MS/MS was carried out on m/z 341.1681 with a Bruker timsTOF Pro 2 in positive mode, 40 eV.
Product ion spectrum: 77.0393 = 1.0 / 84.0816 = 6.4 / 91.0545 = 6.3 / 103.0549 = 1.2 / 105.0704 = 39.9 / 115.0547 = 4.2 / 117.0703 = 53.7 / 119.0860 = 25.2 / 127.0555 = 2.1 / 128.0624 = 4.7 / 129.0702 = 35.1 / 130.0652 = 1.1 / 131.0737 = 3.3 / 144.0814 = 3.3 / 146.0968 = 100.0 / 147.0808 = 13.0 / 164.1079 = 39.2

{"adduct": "[M+H]+", "formula": "C17H22F2N2O3", "smiles": "O=C(NCC1Cc2ccccc2CO1)NC1CCC(OC(F)F)C1", "name": "3-[3-(difluoromethoxy)cyclopentyl]-1-{[(3S)-3,4-dihydro-1H-2-benzopyran-3-yl]methyl}urea"}
